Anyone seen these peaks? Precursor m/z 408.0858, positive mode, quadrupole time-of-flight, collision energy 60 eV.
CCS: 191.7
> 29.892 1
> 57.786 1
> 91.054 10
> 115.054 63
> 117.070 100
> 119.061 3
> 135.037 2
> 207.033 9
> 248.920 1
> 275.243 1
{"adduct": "[M+Na]+", "neutral_mass": "385.0959", "candidate_formulas": "C13H21F6NOS2 (-0.8 ppm), C18H18F3NO3S (+1.6 ppm), C14H17F5N3O2P (-3.3 ppm), C12H15N7O8 (-4.2 ppm), C13H16F5N5OS (-7.8 ppm); 144 CHNOPSFCl formulas within 10 ppm", "formula": "C18H18F3NO3S", "diagnostic_ions": "91.054 = benzyl/tropylium", "smiles": "O=S(=O)(c1cccc(C(F)(F)F)c1)N(CCO)C1CCc2ccccc21"}
